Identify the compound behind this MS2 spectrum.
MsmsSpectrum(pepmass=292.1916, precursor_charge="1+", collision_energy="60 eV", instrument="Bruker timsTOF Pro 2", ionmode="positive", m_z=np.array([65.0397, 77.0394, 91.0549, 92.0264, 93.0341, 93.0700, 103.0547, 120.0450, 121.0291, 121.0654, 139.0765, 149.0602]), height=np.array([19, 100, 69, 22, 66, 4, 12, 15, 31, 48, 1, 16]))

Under [M+H]+, neutral M equals 292.1916 - 1.0073 = 291.1843 Da.
Q: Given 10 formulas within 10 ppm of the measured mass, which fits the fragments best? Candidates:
C17H25NO3 +3.0 ppm, 95%
C15H22FN5 -5.5 ppm, 46%
C11H26N5O2P +6.6 ppm, 32%
The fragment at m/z 121.0291 argues against C15H22FN5, since only C17H25NO3 gives a fit, namely C7H5O2+.
Taking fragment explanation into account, C17H25NO3 ranks highest (+3.0 ppm; RDBE 6).
Fragment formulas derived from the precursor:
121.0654 C8H9O+, loss of C9H17NO2
121.0291 C7H5O2+, loss of C10H21NO
93.0341 C6H5O+, loss of C11H21NO2
92.0264 C6H4O+, loss of C11H22NO2
91.0549 C7H7+, loss of C10H19NO3
77.0394 C6H5+, loss of C11H21NO3; phenyl
65.0397 C5H5+, loss of C12H21NO3
Likely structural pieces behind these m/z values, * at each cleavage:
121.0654 *c1cccc(OCC)c1
121.0291 *Oc1cccc(C(*)=O)c1
93.0341 *Oc1cccc(*)c1
92.0264 *Oc1cccc(*)c1
Formula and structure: C17H25NO3; CCOc1cccc(C(=O)N2CCOCC2CC(C)C)c1
